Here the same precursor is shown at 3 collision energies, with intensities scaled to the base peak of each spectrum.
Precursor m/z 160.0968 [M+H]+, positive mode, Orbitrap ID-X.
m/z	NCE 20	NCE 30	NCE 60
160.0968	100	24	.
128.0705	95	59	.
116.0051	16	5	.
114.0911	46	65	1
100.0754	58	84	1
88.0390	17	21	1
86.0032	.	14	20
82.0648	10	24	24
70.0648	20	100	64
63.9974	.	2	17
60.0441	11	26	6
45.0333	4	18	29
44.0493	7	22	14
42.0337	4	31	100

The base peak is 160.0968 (C7H14NO3+) when the collision energy is low and 42.0337 (C2H4N+) when it is high.
Key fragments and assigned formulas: 128.0705 C6H10NO2+; 114.0911 C6H12NO+; 100.0754 C5H10NO+; 88.0390 C3H6NO2+; 82.0648 C5H8N+; 70.0648 C4H8N+; 60.0441 C2H6NO+; 45.0333 C2H5O+. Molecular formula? C7H13NO3. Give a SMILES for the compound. COC1(C)CN(CC(=O)O)C1.
